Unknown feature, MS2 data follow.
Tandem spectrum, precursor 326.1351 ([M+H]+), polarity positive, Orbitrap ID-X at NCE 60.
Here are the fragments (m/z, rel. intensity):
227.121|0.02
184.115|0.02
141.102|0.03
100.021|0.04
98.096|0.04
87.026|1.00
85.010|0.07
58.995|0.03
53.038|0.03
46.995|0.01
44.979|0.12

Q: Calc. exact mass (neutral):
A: 325.1283
Q: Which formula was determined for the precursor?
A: C15H24N3OS2+
Q: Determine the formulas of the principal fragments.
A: 141.102 C7H13N2O+; 100.021 C4H6NS+; 98.096 C6H12N+; 87.026 C4H7S+; 85.010 C4H5S+; 44.979 CHS+
Q: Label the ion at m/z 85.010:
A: C4H5S+
Q: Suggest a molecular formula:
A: C15H23N3OS2
Q: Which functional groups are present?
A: tertiary amine; urea; thioether; piperidine; thiophene
Q: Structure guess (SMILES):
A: O=C(NCC1CCN(C2CCSC2)CC1)Nc1cccs1
